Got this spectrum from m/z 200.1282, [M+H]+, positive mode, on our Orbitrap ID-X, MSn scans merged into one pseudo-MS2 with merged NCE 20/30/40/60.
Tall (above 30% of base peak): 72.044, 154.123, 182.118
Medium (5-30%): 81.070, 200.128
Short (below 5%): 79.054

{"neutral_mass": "199.1208", "precursor_ion": "C10H18NO3+", "formula": "C10H17NO3", "rdbe": "3", "smiles": "CN(C)C(=O)C1CCC(C(=O)O)CC1", "name": "4-(dimethylcarbamoyl)cyclohexane-1-carboxylic acid"}
